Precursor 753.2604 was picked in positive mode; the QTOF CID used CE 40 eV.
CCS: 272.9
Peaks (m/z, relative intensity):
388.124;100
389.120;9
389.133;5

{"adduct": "[2M+Na]+", "neutral_mass": "365.1351", "formula": "C18H18F3N3O2", "rdbe": "10"}
